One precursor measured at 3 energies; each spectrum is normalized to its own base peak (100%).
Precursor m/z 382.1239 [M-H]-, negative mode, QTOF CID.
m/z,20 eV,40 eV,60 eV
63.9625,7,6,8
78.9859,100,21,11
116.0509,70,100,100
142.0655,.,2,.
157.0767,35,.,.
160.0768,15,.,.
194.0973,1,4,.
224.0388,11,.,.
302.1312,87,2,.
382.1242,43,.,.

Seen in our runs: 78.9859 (CH3O2S-) tops the low-energy scan, 116.0509 (C8H6N-) tops the high-energy scan.
1. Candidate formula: C20H21N3O3S
2. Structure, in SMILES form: Cc1cc(C(=O)NCc2ccc(CS(C)(=O)=O)cc2)nn1-c1ccccc1
